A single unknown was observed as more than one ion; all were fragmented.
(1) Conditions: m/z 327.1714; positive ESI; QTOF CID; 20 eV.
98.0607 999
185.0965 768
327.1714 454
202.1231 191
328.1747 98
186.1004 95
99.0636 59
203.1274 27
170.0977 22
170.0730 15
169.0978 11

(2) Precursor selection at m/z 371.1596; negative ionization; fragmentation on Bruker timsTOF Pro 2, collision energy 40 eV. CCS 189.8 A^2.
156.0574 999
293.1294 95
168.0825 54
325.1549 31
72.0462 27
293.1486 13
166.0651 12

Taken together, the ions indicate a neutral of 326.1641 from 327.1714 as [M+H]+, 326.1614 from 371.1596 as [M+HCOO]-.
formula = C19H22N2O3
fragments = from the [M+HCOO]- precursor, 325.1549 C19H21N2O3-; 293.1294 C18H17N2O2-; 168.0825 C12H10N-; 156.0574 C11H8O-
smiles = C(CNC(=O)C1CCC(=O)N1C)c1c(OC)ccc2ccccc12
